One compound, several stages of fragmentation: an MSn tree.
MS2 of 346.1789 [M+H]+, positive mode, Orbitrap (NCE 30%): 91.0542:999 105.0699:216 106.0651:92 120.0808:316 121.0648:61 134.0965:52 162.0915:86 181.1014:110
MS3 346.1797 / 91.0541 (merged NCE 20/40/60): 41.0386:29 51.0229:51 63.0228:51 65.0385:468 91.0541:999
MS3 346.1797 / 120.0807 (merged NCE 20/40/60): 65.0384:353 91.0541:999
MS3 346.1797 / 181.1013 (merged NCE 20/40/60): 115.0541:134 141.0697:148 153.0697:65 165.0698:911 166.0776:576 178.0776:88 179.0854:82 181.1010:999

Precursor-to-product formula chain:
C23H24NO2+, minus C16H17NO2 gives C7H7+
C23H24NO2+, minus C15H14O2 gives C8H10N+
C23H24NO2+, minus C9H11NO2 gives C14H13+
1. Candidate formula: C23H23NO2
2. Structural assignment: CC(Oc1ccccc1)C(=O)N(Cc1ccccc1)Cc1ccccc1
